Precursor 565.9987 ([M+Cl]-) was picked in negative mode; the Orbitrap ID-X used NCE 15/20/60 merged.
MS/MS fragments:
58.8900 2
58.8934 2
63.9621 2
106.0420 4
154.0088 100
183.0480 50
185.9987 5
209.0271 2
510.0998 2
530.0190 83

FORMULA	C23H18Cl2F3NO4S
SMILES	c1(OC(F)(F)F)ccccc1-c1c(Cl)cc(NC(=O)Cc2ccc(S(=O)(=O)CC)cc2)cc1Cl
